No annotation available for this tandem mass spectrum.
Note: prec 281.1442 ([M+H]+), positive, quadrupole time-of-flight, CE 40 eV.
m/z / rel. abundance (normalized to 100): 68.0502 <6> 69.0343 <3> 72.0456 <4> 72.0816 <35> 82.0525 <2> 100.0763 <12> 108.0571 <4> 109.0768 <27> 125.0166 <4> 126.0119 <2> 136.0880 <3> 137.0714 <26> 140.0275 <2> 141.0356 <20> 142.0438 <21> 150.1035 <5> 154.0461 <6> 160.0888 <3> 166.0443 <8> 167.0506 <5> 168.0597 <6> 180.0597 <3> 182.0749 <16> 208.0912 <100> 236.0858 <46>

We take [M+H]+, so the intact neutral weighs 281.1442 - 1.0073 = 280.1369 Da.
Within 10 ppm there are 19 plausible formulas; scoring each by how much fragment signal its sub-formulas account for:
C11H25N2O2PS -1.8 ppm, 89%
C13H20N4OS +4.1 ppm, 99%
C10H18F2N4O3 +7.9 ppm, 90%
C15H21ClN2O +9.6 ppm, 87%
Highest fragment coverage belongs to C13H20N4OS, which deviates by +4.1 ppm and has RDBE 6.
Main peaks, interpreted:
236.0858 C11H14N3OS+, loss of dimethylamine or ethylamine (C2H7N)
208.0912 C10H14N3S+, loss of C3H7NO
182.0749 C8H12N3S+, loss of C5H9NO
142.0438 C5H8N3S+, loss of C8H13NO
72.0816 C4H10N+, loss of C9H11N3OS
Assigned: 2-[(4,5-dicyclopropyl-4H-1,2,4-triazol-3-yl)sulfanyl]-N,N-dimethylpropanamide / C13H20N4OS / CC(Sc1nnc(C2CC2)n1C1CC1)C(=O)N(C)C
